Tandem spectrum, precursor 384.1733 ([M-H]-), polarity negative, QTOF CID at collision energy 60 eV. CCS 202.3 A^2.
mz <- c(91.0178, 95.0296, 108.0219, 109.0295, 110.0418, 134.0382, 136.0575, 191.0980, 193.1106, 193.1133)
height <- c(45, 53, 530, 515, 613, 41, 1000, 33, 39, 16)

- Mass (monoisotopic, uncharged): 385.1802
- Candidate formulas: C21H24FN3O3 (+1.1 ppm), C14H32N3O5PS (+1.4 ppm), C16H30F2NO5P (-6.2 ppm); 75 CHNOPSFCl formulas within 10 ppm
- Anyone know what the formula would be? C21H24FN3O3
- Enter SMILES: O=C(NCC1COc2ccccc2O1)N1CCC(Nc2ccc(F)cc2)CC1
